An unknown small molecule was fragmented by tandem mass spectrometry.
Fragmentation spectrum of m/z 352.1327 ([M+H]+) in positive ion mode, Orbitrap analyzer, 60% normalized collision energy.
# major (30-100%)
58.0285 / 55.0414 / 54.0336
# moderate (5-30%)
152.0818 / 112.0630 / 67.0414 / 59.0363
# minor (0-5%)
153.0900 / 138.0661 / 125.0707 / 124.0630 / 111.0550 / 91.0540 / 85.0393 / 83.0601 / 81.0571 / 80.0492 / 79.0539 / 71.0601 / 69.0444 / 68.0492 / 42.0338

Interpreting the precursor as [M+H]+ gives M = 352.1327 - 1.0073, i.e. 351.1254 Da.
Of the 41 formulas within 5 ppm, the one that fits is C16H21N3O4S (+0.4 ppm, RDBE 8).
Fragment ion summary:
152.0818 C7H10N3O+, loss of C9H12O3S
112.0630 C5H8N2O+, loss of C11H14NO3S
59.0363 C2H5NO+, loss of C14H17N2O3S
58.0285 C2H4NO+, loss of C14H18N2O3S
Substructure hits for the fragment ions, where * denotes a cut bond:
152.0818 *N1CCOc2c1c(C)nn2C
112.0630 *Oc1c(*)c(C)nn1C
Compound: CCOc1ccc(S(=O)(=O)N2CCOc3c2c(C)nn3C)cc1C; Formula: C16H21N3O4S
